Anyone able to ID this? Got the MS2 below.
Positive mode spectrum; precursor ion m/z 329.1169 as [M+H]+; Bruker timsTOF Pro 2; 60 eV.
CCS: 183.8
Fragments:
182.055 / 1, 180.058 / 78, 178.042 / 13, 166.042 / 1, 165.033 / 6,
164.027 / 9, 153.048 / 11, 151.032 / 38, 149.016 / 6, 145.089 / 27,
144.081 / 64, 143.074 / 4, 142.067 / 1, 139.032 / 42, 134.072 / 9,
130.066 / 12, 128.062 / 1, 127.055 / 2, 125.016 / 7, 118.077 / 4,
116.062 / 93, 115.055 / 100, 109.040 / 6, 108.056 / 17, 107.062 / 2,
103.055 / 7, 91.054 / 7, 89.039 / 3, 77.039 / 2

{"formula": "C17H17ClN4O", "name": "5-chloro-2-{[3-(1-methyl-1H-pyrazol-4-yl)-1,2-oxazol-5-yl]methyl}-1,2,3,4-tetrahydroisoquinoline", "smiles": "Cn1cc(-c2cc(CN3CCc4c(Cl)cccc4C3)on2)cn1"}
